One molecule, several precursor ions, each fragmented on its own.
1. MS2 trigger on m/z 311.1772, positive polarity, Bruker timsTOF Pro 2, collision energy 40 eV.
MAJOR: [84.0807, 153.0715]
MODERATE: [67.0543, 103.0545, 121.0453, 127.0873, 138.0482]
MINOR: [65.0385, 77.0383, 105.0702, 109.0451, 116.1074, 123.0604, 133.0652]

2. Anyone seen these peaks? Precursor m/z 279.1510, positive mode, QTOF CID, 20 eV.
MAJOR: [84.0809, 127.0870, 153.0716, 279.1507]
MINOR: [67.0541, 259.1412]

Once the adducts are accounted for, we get 310.1699 from 311.1772 as [M+H]+, 310.1699 from 279.1510 as [M+H-CH3OH]+.
Formula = C16H23FN2O3
Fragments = from the [M+H]+ precursor, 153.0715 C9H10FO+; 138.0482 C8H7FO+; 103.0545 C8H7+; 84.0807 C5H10N+; 67.0543 C5H7+
Smiles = COc1cc(C(C)NC(=O)NCC2(OC)CCC2)ccc1F
